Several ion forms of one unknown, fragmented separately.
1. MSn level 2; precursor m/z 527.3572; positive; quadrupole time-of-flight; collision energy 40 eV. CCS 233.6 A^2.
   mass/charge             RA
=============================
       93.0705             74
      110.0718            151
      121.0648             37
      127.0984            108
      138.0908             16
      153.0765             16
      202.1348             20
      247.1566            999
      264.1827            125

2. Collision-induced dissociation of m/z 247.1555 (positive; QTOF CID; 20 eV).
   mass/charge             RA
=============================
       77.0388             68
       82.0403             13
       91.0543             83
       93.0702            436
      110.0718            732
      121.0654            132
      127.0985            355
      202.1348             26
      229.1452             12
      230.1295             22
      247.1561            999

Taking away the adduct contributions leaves 263.1750 from 527.3572 as [2M+H]+, 263.1748 from 247.1555 as [M+H-NH3]+.
Formula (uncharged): C13H21N5O
For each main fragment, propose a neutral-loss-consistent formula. from the [M+H-NH3]+ precursor, 127.0985 C5H11N4+; 121.0654 C8H9O+; 110.0718 C5H8N3+; 93.0702 C7H9+; 91.0543 C7H7+
Translate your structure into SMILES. CCn1ncc(CNC(=O)C2CC3CC(N)C3C2)n1
Which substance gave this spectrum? rac-(1R,5R,6S)-6-amino-N-[(2-ethyl-2H-1,2,3-triazol-4-yl)methyl]bicyclo[3.2.0]heptane-3-carboxamide
